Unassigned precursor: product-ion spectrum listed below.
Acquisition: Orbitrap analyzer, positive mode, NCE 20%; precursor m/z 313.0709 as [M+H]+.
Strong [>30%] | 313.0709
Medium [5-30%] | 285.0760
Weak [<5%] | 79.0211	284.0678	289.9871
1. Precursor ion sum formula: C17H13O6+
2. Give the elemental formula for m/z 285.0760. C16H13O5+
3. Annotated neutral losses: CO (carbon monoxide) to 285.0760
4. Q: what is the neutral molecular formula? C17H12O6
5. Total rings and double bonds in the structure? 12
6. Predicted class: Phenylpropanoids and polyketides > Coumarins and derivatives > Furanocoumarins
7. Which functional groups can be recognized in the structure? ketone; methoxy; benzene ring
8. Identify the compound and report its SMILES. COc1cc2c(c3oc(=O)c4c(c13)CCC4=O)C1C=COC1O2
9. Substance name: AFLATOXIN B1
10. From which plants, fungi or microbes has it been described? Homo sapiens
